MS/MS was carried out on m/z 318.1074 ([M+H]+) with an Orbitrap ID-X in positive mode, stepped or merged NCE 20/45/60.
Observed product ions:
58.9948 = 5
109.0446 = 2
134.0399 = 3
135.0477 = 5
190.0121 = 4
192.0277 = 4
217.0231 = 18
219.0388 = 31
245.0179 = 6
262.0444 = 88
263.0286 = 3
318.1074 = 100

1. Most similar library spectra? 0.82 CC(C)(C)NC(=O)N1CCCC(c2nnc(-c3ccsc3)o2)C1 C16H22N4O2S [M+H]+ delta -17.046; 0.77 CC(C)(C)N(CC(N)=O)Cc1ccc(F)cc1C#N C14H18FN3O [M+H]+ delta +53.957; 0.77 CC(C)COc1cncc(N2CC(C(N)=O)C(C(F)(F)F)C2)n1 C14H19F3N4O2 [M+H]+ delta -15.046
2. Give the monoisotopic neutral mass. 317.0998
3. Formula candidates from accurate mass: C16H16FN3OS (+1.0 ppm), C12H19ClF3NO3 (-1.4 ppm), C19H15N3S (+4.6 ppm); 23 CHNOPSFCl formulas within 5 ppm
4. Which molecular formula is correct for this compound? C16H16FN3OS
5. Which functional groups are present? amide; benzene ring; imidazole; thiazole; aryl fluoride
6. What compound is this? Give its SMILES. CC(C)(C)NC(=O)c1csc2nc(-c3ccc(F)cc3)cn12
